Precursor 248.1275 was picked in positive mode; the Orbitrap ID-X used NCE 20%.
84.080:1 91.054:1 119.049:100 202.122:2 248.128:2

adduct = [M+H]+
candidate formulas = C9H18ClN5O (+1.0 ppm), C12H19F2NS (-1.6 ppm), C8H18N5O2P (+1.7 ppm), C14H17NO3 (-2.5 ppm), C9H17F4NO2 (+2.8 ppm); 6 CHNOPSFCl formulas within 5 ppm
formula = C14H17NO3
name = 1-(2-METHYLBENZOYL)PIPERIDINE-2-CARBOXYLIC ACID
smiles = Cc1ccccc1C(=O)N1CCCCC1C(=O)O
